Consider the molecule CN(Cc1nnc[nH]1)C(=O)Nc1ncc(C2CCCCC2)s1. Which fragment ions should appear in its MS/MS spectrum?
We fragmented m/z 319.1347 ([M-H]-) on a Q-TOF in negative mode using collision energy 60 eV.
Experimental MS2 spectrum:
strong (>30%): 81.033 111.067 [C4H7N4-]
medium (5-30%): 68.025 [C2H2N3-] 109.051 [C4H5N4-]
Ion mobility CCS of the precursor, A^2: 193.3
